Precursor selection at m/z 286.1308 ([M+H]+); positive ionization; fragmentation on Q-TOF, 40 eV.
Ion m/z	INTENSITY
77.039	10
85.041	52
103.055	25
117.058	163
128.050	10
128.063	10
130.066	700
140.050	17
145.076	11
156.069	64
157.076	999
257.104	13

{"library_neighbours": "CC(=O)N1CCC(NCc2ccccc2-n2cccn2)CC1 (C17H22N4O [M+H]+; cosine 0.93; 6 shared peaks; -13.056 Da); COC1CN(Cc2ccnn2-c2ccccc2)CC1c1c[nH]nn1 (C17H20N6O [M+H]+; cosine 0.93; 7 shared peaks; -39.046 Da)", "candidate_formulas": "C8H21Cl2N7 (-0.1 ppm), C12H20N3O3P (-2.5 ppm), C14H15N5O2 (+3.3 ppm), C9H15F4N5O (+7.9 ppm); 22 CHNOPSFCl formulas within 10 ppm", "formula": "C14H15N5O2", "precursor_ion": "C14H16N5O2+", "smiles": "O=C1NCC(C(=O)NCc2ccccc2-n2cccn2)N1"}
